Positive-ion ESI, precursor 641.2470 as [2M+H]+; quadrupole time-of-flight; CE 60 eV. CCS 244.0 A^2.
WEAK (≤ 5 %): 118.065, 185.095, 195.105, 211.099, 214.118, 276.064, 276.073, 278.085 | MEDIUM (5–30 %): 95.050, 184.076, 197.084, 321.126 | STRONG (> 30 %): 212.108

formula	C16H20N2O3S
precursor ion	C32H41N4O6S2+
groups	amide, sulfonamide, benzene ring
name	1-(cyclopent-1-ene-1-carbonyl)-N-ethyl-2,3-dihydro-1H-indole-6-sulfonamide
smiles	CCNS(=O)(=O)c1ccc2c(c1)N(C(=O)C1=CCCC1)CC2
